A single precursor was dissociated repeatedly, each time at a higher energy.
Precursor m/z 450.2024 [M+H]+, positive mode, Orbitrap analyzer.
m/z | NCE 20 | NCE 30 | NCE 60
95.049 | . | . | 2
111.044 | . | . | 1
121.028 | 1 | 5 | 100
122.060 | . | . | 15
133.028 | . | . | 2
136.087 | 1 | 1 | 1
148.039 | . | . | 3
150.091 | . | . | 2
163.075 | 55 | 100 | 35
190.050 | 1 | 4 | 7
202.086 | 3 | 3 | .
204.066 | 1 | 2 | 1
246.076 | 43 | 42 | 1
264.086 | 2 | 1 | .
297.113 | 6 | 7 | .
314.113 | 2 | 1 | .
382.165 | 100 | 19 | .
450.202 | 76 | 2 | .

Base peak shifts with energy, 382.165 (C22H24NO5+) first, then 121.028 (C7H5O2+) at the top of the ramp.
Annotate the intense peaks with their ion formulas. 382.165 C22H24NO5+; 246.076 C13H12NO4+; 163.075 C10H11O2+; 122.060 C7H8NO+; 121.028 C7H5O2+. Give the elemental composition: C25H27N3O5. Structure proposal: CCCOc1ccc(C(O)=C2C(=O)C(=O)N(CCCn3ccnc3)C2c2ccc(C)o2)cc1.
